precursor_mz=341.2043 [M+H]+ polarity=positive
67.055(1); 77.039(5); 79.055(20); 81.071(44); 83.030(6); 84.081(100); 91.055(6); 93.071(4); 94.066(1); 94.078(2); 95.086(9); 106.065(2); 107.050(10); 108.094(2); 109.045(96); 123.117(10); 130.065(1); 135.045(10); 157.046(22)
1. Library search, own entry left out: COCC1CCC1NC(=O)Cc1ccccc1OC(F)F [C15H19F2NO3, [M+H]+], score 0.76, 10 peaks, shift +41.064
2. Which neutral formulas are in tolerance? C18H26F2N2O2 (+2.3 ppm), C17H31ClF2O2 (-3.1 ppm), C12H28N4O7 (+3.6 ppm), C11H23F3N8O (+6.9 ppm); 32 CHNOPSFCl formulas within 10 ppm
3. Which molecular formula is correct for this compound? C18H26F2N2O2
4. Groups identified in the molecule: amide; secondary amine; benzene ring; piperidine
5. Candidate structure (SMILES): CC1(C)CC(NC(=O)Cc2ccccc2OC(F)F)CC(C)(C)N1
6. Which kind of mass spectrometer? Bruker timsTOF Pro 2
7. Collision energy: 60 eV
8. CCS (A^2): 175.1
